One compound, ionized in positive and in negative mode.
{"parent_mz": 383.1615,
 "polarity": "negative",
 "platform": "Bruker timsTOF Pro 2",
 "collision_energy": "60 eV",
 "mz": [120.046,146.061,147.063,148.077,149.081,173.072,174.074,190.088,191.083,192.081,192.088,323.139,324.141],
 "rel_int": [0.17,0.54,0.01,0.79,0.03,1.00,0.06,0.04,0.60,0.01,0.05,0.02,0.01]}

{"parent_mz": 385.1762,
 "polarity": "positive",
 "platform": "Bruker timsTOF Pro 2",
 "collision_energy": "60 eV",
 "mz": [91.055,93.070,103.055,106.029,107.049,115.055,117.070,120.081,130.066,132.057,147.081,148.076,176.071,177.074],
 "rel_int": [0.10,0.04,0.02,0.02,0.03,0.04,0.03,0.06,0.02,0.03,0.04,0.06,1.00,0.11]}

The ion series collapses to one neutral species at 384.1688 from 383.1615 as [M-H]-, 384.1689 from 385.1762 as [M+H]+.
1. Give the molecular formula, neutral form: C21H24N2O5
2. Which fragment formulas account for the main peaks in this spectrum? from the [M+H]+ precursor, 176.071 C10H10NO2+; 148.076 C9H10NO+; 147.081 C10H11O+; 120.081 C8H10N+; 91.055 C7H7+
3. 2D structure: COc1cccc(C(C)(CC(=O)O)NC(=O)c2cc3c([nH]c2=O)CCCC3)c1
